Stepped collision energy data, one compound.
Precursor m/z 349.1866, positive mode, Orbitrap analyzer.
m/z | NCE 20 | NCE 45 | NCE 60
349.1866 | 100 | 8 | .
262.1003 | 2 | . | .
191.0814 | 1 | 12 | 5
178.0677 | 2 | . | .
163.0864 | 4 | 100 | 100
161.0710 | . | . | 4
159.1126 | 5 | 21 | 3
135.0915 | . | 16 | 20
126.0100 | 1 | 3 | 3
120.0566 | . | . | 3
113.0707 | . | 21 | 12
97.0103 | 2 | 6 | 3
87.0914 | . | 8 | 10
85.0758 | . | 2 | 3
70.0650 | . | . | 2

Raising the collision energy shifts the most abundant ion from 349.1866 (C17H25N4O4+) to 163.0864 (C9H11N2O+).
1. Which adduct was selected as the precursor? [M+H]+
2. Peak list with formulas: 191.0814 C10H11N2O2+, 163.0864 C9H11N2O+, 159.1126 C7H15N2O2+, 135.0915 C8H11N2+, 113.0707 C5H9N2O+, 87.0914 C4H11N2+
3. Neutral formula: C17H24N4O4
4. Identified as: ethyl 4-(2-methyl-3-oxo-2,3,5,6,7,8-hexahydrocinnoline-6-carbonyl)piperazine-1-carboxylate
5. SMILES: CCOC(=O)N1CCN(C(=O)C2CCc3nn(C)c(=O)cc3C2)CC1
